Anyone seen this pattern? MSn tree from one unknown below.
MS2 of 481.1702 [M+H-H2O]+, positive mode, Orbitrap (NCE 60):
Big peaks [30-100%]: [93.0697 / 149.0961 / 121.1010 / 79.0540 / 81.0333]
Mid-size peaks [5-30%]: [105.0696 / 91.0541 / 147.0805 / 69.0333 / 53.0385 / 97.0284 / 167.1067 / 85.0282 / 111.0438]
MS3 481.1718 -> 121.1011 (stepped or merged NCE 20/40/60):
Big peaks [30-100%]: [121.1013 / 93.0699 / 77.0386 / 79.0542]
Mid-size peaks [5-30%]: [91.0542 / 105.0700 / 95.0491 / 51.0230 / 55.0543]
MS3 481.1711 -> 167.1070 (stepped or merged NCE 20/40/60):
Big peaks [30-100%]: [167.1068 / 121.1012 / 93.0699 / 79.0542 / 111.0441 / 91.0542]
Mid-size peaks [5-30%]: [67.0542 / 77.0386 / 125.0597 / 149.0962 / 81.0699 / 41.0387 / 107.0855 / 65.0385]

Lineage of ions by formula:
C23H29O11+ -(C14H16O11)-> C9H13+
C23H29O11+ -(C13H14O9)-> C10H15O2+
- Identify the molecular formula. C23H30O12
- What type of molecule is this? Tannins / Hydrolyzable tannins
- Suggested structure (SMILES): CC(C)(O)C1CC=C(C(=O)OCC2OC(Oc3cc(C(=O)O)cc(O)c3O)C(O)C(O)C2O)CC1
- Substance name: cypellocarpin A
